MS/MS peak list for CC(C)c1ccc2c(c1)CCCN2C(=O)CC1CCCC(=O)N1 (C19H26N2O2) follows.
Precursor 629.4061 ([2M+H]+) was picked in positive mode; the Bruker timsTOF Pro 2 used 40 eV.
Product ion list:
ABUNDANT	315.207 [C19H27N2O2+]
LESS ABUNDANT	176.144 [C12H18N+], 218.154 [C14H20NO+]
LOW ABUNDANCE	98.060 [C5H8NO+], 140.071 [C7H10NO2+]
CCS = 262.8
